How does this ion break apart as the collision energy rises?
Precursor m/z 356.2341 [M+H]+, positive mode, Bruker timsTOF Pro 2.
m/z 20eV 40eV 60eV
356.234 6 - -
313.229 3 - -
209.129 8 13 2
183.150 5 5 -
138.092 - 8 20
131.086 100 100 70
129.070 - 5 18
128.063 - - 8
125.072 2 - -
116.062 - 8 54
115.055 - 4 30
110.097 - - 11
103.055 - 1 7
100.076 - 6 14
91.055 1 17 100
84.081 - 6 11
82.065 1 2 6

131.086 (C10H11+) dominates at low energy and 91.055 (C7H7+) at high energy.
FRAGMENTS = 209.129 C11H17N2O2+, 138.092 C8H12NO+, 131.086 C10H11+, 129.070 C10H9+, 116.062 C9H8+, 115.055 C9H7+, 110.097 C7H12N+, 100.076 C5H10NO+
FORMULA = C21H29N3O2
SMILES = O=C(NCc1ccc(C2CC2)cc1)N1CCC(N2CCCCC2=O)CC1
NAME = N-[(4-cyclopropylphenyl)methyl]-2-oxo-[1,4'-bipiperidine]-1'-carboxamide
